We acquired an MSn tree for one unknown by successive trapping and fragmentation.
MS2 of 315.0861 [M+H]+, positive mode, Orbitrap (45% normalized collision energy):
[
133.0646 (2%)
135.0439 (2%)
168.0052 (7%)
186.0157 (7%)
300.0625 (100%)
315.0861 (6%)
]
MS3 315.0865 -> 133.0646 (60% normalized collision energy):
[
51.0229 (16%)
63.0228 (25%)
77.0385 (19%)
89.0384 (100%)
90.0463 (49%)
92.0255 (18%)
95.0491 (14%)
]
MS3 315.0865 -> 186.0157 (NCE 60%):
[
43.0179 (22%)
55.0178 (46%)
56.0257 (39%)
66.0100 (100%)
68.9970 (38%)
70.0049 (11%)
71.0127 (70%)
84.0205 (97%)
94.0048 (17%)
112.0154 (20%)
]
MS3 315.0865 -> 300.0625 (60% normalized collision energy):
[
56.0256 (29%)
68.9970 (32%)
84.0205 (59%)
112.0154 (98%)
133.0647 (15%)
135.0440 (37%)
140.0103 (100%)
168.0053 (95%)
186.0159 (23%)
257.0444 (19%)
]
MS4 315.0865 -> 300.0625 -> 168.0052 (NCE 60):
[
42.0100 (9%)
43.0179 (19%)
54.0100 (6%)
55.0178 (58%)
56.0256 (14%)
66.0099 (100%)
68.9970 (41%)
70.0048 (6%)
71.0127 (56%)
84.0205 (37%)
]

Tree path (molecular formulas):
C17H15O6+ -(CH3)-> C16H12O6+
FORMULA: C17H14O6
NP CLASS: Shikimates and Phenylpropanoids / Flavonoids
SMILES: COc1ccc(-c2cc(=O)c3c(O)c(OC)c(O)cc3o2)cc1
NAME: Pectolinarigenin
REPORTED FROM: Cirsium japonicum, Millingtonia hortensis, Schkuhria pinnata and 35 more
